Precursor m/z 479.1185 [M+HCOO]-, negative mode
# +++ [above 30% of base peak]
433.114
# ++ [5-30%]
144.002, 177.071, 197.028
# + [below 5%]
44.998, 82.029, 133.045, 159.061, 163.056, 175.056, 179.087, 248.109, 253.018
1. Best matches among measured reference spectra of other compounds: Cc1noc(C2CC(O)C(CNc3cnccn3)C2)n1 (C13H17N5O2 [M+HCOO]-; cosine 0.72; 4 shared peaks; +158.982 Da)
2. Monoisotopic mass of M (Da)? 434.1209
3. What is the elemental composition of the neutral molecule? C22H21ClF2N2O3
4. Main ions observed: 433.114 C22H20ClF2N2O3-, 253.018 C11H7ClFN2O2-, 197.028 C9H7ClFN2-, 144.002 C6H4ClFN-
5. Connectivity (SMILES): O=C1C(NC(=O)C2(c3ccc(F)cc3)CCOCC2)CCN1c1ccc(Cl)c(F)c1
6. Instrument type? Orbitrap ID-X
7. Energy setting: NCE 15/20/60 merged
